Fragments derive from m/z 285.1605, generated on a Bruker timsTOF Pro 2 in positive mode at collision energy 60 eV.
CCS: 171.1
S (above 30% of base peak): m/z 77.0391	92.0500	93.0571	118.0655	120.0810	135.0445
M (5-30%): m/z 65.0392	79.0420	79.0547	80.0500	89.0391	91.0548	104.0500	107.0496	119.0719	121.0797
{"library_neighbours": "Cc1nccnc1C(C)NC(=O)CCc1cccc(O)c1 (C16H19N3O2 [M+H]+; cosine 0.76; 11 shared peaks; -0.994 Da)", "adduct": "[M+H]+", "neutral_mass": "284.1525", "candidate_formulas": "C12H23F3N2S (-0.6 ppm), C17H20N2O2 (+2.6 ppm), C7H18F2N8O2 (+4.0 ppm), C10H17FN8O (+8.1 ppm); 22 CHNOPSFCl formulas within 10 ppm", "formula": "C17H20N2O2", "precursor_ion": "C17H21N2O2+", "diagnostic_ions": "91.0548 = benzyl/tropylium, 77.0391 = phenyl", "smiles": "CCC(c1ccncc1)N(C)Cc1cccc(C(=O)O)c1"}
